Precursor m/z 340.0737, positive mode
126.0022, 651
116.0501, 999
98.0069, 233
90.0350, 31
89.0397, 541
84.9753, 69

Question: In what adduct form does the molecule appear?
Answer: [M+H]+
Question: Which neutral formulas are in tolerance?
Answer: C18H6FN7 (-1.3 ppm), C15H12F3N3OS (+3.3 ppm), C12H8F3N7O2 (-8.1 ppm); 99 CHNOPSFCl formulas within 10 ppm
Question: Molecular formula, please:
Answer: C15H12F3N3OS
Question: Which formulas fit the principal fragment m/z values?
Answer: 126.0022 C5H4NOS+
Question: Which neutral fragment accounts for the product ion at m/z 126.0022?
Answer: C10H9F3N2
Question: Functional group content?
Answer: amide; nitrile; benzene ring; thiazole; trifluoromethyl
Question: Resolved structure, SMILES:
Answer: Cc1nc(C(=O)N(Cc2ccc(C#N)cc2)CC(F)(F)F)cs1
Question: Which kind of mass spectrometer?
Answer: Bruker timsTOF Pro 2
Question: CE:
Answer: 60 eV
Question: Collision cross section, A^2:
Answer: 179.5
